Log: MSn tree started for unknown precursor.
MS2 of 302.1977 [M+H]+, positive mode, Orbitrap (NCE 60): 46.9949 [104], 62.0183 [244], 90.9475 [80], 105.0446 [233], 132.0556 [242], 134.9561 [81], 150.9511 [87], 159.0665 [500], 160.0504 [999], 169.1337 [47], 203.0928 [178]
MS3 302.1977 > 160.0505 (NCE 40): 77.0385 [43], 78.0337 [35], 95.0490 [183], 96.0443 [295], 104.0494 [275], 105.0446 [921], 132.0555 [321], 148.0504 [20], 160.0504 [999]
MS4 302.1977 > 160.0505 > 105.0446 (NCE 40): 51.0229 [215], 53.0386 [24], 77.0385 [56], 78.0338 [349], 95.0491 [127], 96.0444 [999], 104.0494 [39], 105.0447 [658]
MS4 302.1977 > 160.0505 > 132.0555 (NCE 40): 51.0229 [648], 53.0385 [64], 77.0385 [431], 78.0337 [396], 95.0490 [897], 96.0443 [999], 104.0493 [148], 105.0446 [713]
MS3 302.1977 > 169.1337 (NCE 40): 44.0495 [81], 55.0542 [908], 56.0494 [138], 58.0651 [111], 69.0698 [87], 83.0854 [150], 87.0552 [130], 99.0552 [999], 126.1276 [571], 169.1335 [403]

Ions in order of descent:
C16H24N5O+ -(C8H18N2)-> C8H6N3O+ -(C2HNO)-> C6H5N2+
C16H24N5O+ -(C8H18N2)-> C8H6N3O+ -(CO)-> C7H6N3+
C16H24N5O+ -(C7H7N3)-> C9H17N2O+
What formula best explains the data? C16H23N5O
Inferred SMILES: CC1CCCN(CCNC(=O)c2c(N)nn3ccccc23)C1
